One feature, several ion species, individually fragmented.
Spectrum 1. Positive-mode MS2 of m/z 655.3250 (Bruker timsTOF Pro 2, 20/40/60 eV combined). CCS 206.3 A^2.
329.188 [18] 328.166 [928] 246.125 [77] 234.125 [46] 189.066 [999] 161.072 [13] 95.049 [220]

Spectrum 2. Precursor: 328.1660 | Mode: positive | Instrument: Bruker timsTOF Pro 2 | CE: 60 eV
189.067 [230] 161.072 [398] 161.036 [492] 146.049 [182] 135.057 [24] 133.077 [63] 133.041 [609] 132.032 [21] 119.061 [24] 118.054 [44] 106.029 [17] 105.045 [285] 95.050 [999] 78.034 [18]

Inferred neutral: 327.1589 from 655.3250 as [2M+H]+, 327.1587 from 328.1660 as [M+H]+
Question: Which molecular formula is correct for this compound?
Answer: C18H21N3O3
Question: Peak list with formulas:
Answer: from the [2M+H]+ precursor, 328.166 C18H22N3O3+, 246.125 C13H16N3O2+, 234.125 C12H16N3O2+, 189.066 C10H9N2O2+, 95.049 C6H7O+
Question: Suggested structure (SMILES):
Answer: CCN(Cc1occc1C)C(=O)c1ccc2c(c1)[nH]c(=O)n2CC
Question: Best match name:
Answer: N,1-diethyl-N-[(3-methylfuran-2-yl)methyl]-2-oxo-2,3-dihydro-1H-1,3-benzodiazole-5-carboxamide
